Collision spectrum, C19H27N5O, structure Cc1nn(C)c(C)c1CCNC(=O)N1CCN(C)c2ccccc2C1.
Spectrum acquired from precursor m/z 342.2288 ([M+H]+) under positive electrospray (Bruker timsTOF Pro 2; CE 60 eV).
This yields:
ms2 = [
    (91.055,25,"C7H7+"),
    (105.070,13,"C8H9+"),
    (106.065,9,"C7H8N+"),
    (118.066,25,"C8H8N+"),
    (119.073,12,"C8H9N+"),
    (120.081,60,"C8H10N+"),
    (130.065,20,"C9H8N+"),
    (131.073,78,"C9H9N+"),
    (132.081,44,"C9H10N+"),
    (134.097,100,"C9H12N+"),
    (137.108,91,"C8H13N2+"),
    (146.097,41,"C10H12N+")
]
CCS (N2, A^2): 169.9
